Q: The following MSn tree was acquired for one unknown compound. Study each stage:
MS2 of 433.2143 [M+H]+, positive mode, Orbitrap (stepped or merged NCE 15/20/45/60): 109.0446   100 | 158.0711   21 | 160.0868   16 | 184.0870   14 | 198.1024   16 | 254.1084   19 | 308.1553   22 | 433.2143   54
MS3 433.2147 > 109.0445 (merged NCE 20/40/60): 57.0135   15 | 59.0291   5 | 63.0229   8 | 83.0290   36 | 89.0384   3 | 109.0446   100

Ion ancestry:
C24H26FN6O+ -(C17H20N6O)-> C7H6F+
formula	C24H25FN6O
name	Mizolastine
smiles	CN(c1nccc(=O)[nH]1)C1CCN(c2nc3ccccc3n2Cc2ccc(F)cc2)CC1
